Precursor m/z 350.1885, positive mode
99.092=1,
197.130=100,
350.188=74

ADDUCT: [M+H]+
NEUTRAL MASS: 349.1802
FORMULA: C18H24FN3O3
GROUPS: amide; tertiary amine; benzene ring; piperazine; aryl fluoride
SMILES: O=C(CCN1CCN(C(=O)C2CCCO2)CC1)Nc1cccc(F)c1
INSTRUMENT: Bruker timsTOF Pro 2
COLLISION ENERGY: 20 eV
CCS: 191.1
